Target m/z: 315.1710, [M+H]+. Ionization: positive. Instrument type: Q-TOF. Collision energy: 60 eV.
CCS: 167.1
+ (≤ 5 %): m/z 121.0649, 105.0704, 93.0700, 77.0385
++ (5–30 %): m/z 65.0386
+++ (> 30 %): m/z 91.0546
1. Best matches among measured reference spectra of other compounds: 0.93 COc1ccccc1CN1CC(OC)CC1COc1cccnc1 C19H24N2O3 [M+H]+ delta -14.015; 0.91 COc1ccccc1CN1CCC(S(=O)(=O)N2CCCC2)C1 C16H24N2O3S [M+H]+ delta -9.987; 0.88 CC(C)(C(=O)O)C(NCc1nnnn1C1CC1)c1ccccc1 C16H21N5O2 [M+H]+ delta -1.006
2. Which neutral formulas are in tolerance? C18H22N2O3 (+2.2 ppm), C8H23FN8O2S (-3.7 ppm), C13H28FO5P (-6.7 ppm), C11H19FN8O2 (+7.1 ppm), C14H28ClFO4 (-7.3 ppm); 36 CHNOPSFCl formulas within 10 ppm
3. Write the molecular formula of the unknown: C18H22N2O3
4. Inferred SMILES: COc1ccc(CCNC(=O)NCc2ccccc2OC)cc1
